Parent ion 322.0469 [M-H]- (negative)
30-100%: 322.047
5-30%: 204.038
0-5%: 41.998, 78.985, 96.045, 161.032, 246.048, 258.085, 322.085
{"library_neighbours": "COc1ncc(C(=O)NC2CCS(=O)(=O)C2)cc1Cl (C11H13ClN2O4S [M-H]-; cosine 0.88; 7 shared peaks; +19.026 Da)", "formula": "C11H12F3N3O3S", "fragments": "258.085 C11H11F3N3O-; 78.985 CH3O2S-; 41.998 CNO-", "neutral_losses": "O2S (sulfur dioxide) to 258.085", "diagnostic_ions": "41.998 = cyanate", "smiles": "Cc1nc(C(=O)NC2CCS(=O)(=O)C2)cc(C(F)(F)F)n1", "instrument": "Orbitrap ID-X", "collision_energy": "NCE 20%"}
